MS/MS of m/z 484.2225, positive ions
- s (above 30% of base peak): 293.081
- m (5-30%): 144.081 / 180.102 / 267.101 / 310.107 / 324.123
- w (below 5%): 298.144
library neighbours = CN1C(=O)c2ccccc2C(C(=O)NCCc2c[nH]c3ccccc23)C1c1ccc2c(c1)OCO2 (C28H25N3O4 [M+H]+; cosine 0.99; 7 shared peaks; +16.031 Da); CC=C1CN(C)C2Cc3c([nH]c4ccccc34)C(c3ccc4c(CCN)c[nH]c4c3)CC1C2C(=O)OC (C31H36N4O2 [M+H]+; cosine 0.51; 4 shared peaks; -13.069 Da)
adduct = [M+H]+
neutral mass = 483.2158
candidate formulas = C16H36F2N3O9P (-1.0 ppm), C29H29N3O4 (-1.2 ppm), C23H38N3O2PS2 (+1.9 ppm), C19H35F5NO5P (-4.3 ppm), C25H25N9O2 (+4.4 ppm); 105 CHNOPSFCl formulas within 5 ppm
formula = C29H29N3O4
class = Isoquinolones and derivatives
smiles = COc1ccc(C2C(C(=O)NCCc3c[nH]c4ccccc34)c3ccccc3C(=O)N2C)cc1OC
instrument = Orbitrap ID-X
collision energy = NCE 30
